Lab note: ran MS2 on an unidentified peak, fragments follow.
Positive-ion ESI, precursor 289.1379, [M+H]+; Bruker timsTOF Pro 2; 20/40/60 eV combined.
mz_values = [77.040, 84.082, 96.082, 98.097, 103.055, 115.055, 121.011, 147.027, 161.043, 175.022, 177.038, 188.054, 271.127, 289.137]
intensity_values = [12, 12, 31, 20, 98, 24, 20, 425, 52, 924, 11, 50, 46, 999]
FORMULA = C16H20N2OS
SMILES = c1ccc(C)c2sc(C(=O)NCC3CCN(C)C3)cc12
NAME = 7-methyl-N-[(1-methylpyrrolidin-3-yl)methyl]-1-benzothiophene-2-carboxamide
